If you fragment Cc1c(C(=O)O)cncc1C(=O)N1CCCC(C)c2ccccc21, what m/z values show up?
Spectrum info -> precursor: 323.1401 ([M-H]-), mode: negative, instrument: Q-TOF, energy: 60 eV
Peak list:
strong (>30%): 92.051 [C6H6N-] 130.067 [C9H8N-]
medium (5-30%): 116.049 118.029 [C7H4NO-] 142.067 [C10H8N-] 143.074 [C10H9N-] 144.047 [C9H6NO-] 156.082 [C11H10N-] 158.097 [C11H12N-] 166.066 192.081 194.098 207.092 [C14H11N2-] 220.064 [C14H8N2O-] 220.078 [C15H10NO-] 221.072 [C14H9N2O-] 235.087 [C15H11N2O-] 247.088 [C16H11N2O-] 249.103 [C16H13N2O-] 263.118 [C17H15N2O-]
